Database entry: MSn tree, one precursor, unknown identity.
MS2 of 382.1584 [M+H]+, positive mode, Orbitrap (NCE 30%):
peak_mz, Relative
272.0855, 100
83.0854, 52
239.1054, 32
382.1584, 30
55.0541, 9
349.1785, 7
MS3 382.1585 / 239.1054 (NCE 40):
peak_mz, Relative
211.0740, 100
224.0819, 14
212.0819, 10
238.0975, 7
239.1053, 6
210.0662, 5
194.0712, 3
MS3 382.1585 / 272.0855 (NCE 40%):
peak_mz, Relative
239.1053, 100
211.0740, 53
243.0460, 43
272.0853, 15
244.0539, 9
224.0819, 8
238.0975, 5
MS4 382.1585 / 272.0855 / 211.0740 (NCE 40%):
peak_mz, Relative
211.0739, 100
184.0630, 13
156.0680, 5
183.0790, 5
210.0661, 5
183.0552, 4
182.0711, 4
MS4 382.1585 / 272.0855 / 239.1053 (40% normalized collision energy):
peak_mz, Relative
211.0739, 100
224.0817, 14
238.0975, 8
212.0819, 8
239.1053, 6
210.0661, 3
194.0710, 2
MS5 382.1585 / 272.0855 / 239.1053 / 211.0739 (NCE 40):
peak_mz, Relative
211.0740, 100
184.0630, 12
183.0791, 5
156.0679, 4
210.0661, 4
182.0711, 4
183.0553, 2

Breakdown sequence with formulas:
C21H24N3O2S+, minus C7H11OS gives C14H13N3O+
C21H24N3O2S+, minus C7H10O gives C14H14N3OS+, minus HS gives C14H13N3O+, minus C2H4 gives C12H9N3O+
Formula: C21H23N3O2S
Name: N-(6-ETHYL-5-OXO-5,6-DIHYDROPYRIDO[2,3-B][1,5]BENZOTHIAZEPIN-9-YL)CYCLOHEXANECARBOXAMIDE
Smiles: CCN1C(=O)c2cccnc2Sc2cc(NC(=O)C3CCCCC3)ccc21
